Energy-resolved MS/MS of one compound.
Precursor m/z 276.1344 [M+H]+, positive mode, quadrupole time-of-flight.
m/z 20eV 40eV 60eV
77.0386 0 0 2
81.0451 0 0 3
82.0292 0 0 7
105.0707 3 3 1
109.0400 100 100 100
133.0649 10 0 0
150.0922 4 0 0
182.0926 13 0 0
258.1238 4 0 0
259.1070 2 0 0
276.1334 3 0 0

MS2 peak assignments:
182.0926 C8H12N3O2+; 109.0400 C5H5N2O+
What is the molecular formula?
C14H17N3O3
Putative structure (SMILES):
Cn1cc(C(=O)NCC(O)COc2ccccc2)cn1
What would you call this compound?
N-(2-hydroxy-3-phenoxypropyl)-1-methyl-1H-pyrazole-4-carboxamide
